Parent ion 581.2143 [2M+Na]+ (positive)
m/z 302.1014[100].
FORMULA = C15H13N5O
FRAGMENTS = 302.1014 C15H13N5NaO+
INSTRUMENT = Bruker timsTOF Pro 2
COLLISION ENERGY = stepped 20/40/60 eV
CCS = 252.7
